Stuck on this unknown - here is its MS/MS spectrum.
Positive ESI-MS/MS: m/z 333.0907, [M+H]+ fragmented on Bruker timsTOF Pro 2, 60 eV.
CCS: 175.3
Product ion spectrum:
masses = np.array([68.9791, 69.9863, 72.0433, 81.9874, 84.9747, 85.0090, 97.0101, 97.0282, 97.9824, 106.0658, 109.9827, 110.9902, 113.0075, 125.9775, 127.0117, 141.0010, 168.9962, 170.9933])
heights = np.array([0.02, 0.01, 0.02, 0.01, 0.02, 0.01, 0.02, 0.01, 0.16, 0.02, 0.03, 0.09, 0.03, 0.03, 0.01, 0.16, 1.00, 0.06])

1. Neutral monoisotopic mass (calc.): 332.0831
2. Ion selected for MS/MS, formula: C16H17N2O4S+
3. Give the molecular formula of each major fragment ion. 168.9962 C7H5O3S+, 141.0010 C6H5O2S+, 125.9775 C5H2O2S+, 110.9902 C5H3OS+, 97.9824 C4H2OS+
4. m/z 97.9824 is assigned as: C4H2OS+
5. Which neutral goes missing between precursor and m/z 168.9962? C9H12N2O
6. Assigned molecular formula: C16H16N2O4S
7. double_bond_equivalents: 10
8. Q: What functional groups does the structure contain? ester, amide, methoxy, benzene ring, thiophene
9. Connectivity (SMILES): COC(=O)c1ccc(C(=O)N(CCC(N)=O)c2ccccc2)s1
